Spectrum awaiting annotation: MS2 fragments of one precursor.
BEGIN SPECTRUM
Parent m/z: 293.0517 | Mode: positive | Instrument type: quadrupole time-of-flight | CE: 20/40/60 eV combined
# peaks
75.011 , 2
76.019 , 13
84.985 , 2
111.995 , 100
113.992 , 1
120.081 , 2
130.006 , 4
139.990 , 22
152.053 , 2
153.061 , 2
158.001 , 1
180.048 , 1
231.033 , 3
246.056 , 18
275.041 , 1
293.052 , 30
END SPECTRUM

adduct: [M+H]+
precursor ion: C14H14ClN2OS+
formula: C14H13ClN2OS
smiles: CSc1cccc(N(C)C(=O)c2cc(Cl)ccn2)c1
